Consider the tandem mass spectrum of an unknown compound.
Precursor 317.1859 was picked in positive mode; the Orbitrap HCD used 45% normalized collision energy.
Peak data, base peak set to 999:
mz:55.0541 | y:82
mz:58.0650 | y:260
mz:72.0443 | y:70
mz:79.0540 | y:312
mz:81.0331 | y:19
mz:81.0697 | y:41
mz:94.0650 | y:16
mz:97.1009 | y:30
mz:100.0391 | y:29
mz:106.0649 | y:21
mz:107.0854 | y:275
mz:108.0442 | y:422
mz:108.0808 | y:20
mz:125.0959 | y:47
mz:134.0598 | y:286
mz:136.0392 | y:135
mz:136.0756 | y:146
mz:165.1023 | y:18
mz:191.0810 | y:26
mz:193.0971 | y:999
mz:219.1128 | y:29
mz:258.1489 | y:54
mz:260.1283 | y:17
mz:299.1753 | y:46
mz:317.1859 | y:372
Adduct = [M+H]+
Formula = C18H24N2O3
Smiles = CN1CCOc2ccc(NC(=O)CCC3CCCC3)cc2C1=O
